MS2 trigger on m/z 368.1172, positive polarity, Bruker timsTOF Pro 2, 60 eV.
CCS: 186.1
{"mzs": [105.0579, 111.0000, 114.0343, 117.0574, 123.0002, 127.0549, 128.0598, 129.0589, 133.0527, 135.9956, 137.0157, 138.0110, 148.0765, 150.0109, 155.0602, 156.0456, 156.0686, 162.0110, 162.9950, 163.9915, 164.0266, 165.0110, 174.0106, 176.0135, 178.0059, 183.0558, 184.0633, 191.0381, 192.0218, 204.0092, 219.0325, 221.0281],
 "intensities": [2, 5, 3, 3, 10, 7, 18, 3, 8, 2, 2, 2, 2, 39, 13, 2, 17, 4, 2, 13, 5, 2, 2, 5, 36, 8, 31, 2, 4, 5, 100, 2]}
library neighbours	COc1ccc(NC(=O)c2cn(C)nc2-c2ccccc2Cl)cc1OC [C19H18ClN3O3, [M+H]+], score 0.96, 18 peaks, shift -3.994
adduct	[M+H]+
candidate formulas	C20H18ClN3O2 (+3.2 ppm), C10H16ClF2N9O2 (+4.3 ppm), C15H24ClFNO4P (-4.4 ppm), C13H14F5N5O2 (+8.6 ppm); 108 CHNOPSFCl formulas within 10 ppm
formula	C20H18ClN3O2
fragments	219.0325 C11H8ClN2O+, 183.0558 C11H7N2O+, 156.0686 C10H8N2+, 155.0602 C10H7N2+, 111.0000 C6H4Cl+
smiles	COc1ccc2c(c1)CCN2C(=O)c1cn(C)nc1-c1ccccc1Cl
